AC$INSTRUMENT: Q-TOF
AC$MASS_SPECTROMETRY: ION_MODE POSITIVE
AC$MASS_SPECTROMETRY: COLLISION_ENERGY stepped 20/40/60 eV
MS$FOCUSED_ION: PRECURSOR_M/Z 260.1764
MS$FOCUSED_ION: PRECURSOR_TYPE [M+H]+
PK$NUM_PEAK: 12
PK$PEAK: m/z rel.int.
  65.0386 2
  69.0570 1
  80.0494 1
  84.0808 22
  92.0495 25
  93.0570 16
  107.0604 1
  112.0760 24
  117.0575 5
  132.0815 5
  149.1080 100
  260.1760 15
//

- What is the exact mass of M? 259.1685
- What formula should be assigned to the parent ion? C15H22N3O+
- Fragment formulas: 149.1080 C9H13N2+; 112.0760 C6H10NO+; 92.0495 C6H6N+
- The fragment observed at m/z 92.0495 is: C6H6N+
- From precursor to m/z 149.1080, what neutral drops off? C6H9NO
- Formula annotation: C15H21N3O
- RDBE: 7
- List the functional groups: amide, secondary amine, pyridine
- Top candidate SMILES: CNC1CC(C(=O)N(Cc2ccccn2)C2CC2)C1
